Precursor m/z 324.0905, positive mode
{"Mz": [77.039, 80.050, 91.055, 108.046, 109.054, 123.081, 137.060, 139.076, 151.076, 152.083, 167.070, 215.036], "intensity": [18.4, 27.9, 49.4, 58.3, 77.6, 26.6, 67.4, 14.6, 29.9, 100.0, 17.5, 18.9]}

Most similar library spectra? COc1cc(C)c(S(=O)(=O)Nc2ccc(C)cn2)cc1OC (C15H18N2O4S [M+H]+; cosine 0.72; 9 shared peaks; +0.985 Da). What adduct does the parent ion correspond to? [M+H]+. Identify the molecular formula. C15H17NO5S. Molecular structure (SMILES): COc1cc(S(=O)(=O)Nc2ccccc2O)c(OC)cc1C. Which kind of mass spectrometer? Bruker timsTOF Pro 2. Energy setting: 20/40/60 eV combined. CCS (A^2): 173.4.
